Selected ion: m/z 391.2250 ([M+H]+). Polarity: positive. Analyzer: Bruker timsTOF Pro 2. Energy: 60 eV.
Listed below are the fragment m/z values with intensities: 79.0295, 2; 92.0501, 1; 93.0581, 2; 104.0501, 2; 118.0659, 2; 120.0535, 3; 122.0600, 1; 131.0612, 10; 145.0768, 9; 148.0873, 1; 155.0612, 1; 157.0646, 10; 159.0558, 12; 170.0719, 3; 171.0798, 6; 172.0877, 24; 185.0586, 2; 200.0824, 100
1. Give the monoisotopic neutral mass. 390.2168
2. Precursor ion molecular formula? C22H27N6O+
3. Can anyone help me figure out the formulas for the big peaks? 200.0824 C11H10N3O+; 172.0877 C10H10N3+; 131.0612 C8H7N2+
4. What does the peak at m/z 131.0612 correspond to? C8H7N2+
5. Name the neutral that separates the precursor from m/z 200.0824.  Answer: C11H17N3
6. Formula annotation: C22H26N6O
7. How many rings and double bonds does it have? 13
8. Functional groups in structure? amide, tertiary amine, pyridine, piperidine
9. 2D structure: c1ccc(CN2CCC(NC(=O)c3cc(C)n(-c4cnccn4)c3C)CC2)nc1
